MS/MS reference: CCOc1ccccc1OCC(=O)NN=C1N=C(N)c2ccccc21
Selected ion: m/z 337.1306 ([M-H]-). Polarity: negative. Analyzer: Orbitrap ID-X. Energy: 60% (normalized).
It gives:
#Product m/z	Int.	label
41.998	3	CNO-
102.034	23	C7H4N-
108.021	44
109.029	100	C6H5O2-
130.053	6	C8H6N2-
137.060	5	C8H9O2-
143.048	3	C8H5N3-
143.061	6	C9H7N2-
159.067	10	C8H7N4-
